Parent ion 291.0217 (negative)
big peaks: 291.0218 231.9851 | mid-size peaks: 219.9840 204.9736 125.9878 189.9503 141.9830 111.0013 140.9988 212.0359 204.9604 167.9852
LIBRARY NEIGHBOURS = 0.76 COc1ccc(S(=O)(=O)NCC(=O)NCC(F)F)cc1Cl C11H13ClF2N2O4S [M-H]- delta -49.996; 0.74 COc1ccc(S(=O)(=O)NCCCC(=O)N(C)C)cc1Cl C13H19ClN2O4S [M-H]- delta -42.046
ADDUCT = [M-H]-
CANDIDATE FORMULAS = C9H5FN8OS (-0.4 ppm), C10H13ClN2O4S (+1.8 ppm), C11H9ClN6S (-2.8 ppm), C9H18Cl2O4S (-4.5 ppm), C13H9FN2O3S (-9.6 ppm); 70 CHNOPSFCl formulas within 10 ppm
FORMULA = C10H13ClN2O4S
SMILES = COc1ccc(S(=O)(=O)NC(C)C(N)=O)cc1Cl
NAME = (2S)-2-(3-chloro-4-methoxybenzenesulfonamido)propanamide
INSTRUMENT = Bruker timsTOF Pro 2
COLLISION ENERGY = stepped 20/40/60 eV
CCS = 162.6
